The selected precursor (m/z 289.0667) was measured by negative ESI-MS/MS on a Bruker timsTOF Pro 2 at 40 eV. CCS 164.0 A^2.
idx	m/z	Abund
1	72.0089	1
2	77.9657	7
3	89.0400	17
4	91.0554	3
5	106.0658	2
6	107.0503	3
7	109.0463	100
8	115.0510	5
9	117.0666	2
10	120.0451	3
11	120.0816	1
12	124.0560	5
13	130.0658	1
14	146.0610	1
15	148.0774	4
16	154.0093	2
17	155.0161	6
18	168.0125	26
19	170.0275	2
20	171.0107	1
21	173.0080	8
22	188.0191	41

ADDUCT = [M-H]-
FORMULA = C11H15FN2O4S
SMILES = Cc1ccc(S(=O)(=O)NCC(=O)NCCO)c(F)c1
NAME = 2-(2-fluoro-4-methylbenzenesulfonamido)-N-(2-hydroxyethyl)acetamide
